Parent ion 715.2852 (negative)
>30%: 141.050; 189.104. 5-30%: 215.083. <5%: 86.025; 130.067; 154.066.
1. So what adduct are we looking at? [2M-H]-
2. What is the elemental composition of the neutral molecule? C18H22N4O2S
3. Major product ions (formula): 215.083 C12H11N2O2-, 189.104 C11H13N2O-, 141.050 C6H9N2S-
4. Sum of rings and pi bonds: 10
5. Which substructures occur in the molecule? alcohol; urea; benzene ring; indole; thiazole
6. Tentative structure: CCCc1cnc(NC(=O)NC(CO)Cc2c[nH]c3ccccc23)s1
7. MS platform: Bruker timsTOF Pro 2
8. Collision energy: 60 eV
9. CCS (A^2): 258.8
